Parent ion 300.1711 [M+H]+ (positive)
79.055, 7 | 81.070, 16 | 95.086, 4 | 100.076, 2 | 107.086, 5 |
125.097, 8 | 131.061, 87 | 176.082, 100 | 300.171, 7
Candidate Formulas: C10H21N9S (-0.8 ppm), C17H21N3O2 (+1.5 ppm), C10H26FN5S2 (+8.2 ppm), C13H27ClFNO3 (-8.4 ppm), C15H20F3N3 (+9.7 ppm); 23 CHNOPSFCl formulas within 10 ppm
Formula: C17H21N3O2
Smiles: C=CCC1(NC(=O)CNc2ccc(C#N)cc2)CCOCC1
Instrument: Bruker timsTOF Pro 2
Collision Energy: 20 eV
Ccs: 173.7
